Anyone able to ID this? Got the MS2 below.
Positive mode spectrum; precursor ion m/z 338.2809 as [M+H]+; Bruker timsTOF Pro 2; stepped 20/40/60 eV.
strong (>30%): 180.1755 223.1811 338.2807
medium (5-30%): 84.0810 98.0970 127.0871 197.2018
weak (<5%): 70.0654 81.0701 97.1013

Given [M+H]+, one obtains M = 338.2809 - 1.0073 = 337.2736 Da.
Even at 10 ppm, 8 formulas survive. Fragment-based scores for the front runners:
C19H35N3O2 +2.1 ppm, 100%
C12H32FN9O +6.6 ppm, 63%
C24H35N -9.9 ppm, 58%
Formula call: C19H35N3O2 | +2.1 ppm | RDBE 4
Major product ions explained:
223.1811 C13H23N2O+, loss of C6H13NO
197.2018 C12H25N2+, loss of C7H11NO2
180.1755 C12H22N+, loss of C7H14N2O2
98.0970 C6H12N+, loss of C13H24N2O2
84.0810 C5H10N+, loss of C14H26N2O2; tetrahydropyridinium (piperidine type)
It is 1-[1-(cyclohexylmethyl)piperidin-4-yl]-3-[1-(hydroxymethyl)cyclopentyl]urea, C19H35N3O2; SMILES string O=C(NC1CCN(CC2CCCCC2)CC1)NC1(CO)CCCC1.
Isomeric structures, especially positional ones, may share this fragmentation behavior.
